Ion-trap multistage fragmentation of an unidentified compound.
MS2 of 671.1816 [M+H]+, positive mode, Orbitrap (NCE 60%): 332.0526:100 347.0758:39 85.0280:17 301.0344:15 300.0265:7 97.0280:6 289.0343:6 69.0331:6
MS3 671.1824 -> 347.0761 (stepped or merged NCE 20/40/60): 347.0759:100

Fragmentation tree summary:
C29H35O18+ -(C12H20O10)-> C17H15O8+
FORMULA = C29H34O18
CLASS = Flavonoids
NP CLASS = Shikimates and Phenylpropanoids > Flavonoids > Flavonols
SMILES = COc1cc(-c2oc3c(OC)c(O)cc(O)c3c(=O)c2OC2OC(CO)C(O)C(O)C2OC2OC(CO)C(O)C(O)C2O)ccc1O
NAME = Limocitrin 3-O-sophoroside
